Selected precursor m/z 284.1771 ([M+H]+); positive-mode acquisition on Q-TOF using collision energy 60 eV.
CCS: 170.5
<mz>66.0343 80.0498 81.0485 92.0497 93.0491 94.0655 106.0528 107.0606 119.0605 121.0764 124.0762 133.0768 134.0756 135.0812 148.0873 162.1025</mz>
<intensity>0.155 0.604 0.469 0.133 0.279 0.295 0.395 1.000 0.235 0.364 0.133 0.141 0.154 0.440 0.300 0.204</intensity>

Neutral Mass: 283.1696
Formula: C14H22FN3O2
Precursor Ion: C14H23FN3O2+
Fragments: 162.1025 C9H12N3+, 148.0873 C8H10N3+, 121.0764 C7H9N2+, 119.0605 C7H7N2+, 107.0606 C6H7N2+, 106.0528 C6H6N2+, 94.0655 C6H8N+, 80.0498 C5H6N+
Smiles: CCOCc1nc(C)cc(N2CCOC(CCF)C2)n1
